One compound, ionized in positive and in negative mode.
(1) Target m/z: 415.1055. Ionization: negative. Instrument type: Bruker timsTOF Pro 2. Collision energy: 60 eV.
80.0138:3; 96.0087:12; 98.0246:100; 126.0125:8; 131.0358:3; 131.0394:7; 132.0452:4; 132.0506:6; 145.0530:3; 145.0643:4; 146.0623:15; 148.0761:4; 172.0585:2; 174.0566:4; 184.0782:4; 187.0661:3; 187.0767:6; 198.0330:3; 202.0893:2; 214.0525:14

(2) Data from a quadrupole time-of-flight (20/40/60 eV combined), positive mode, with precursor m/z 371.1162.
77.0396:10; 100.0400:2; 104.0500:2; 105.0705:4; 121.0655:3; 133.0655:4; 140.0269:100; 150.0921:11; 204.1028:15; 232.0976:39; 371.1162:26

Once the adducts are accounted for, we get 370.1073 from 415.1055 as [M+HCOO]-; 370.1089 from 371.1162 as [M+H]+.
1. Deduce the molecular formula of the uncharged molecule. C20H19ClN2O3
2. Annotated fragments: from the [M+HCOO]- precursor, 214.0525 C12H8NO3-, 146.0623 C9H8NO-, 126.0125 C6H5ClN-, 98.0246 C4H4NO2-, 96.0087 C4H2NO2-
3. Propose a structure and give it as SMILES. c1(N2CC(C(=O)N3CCc4c(O)cccc4C3)CC2=O)ccccc1Cl
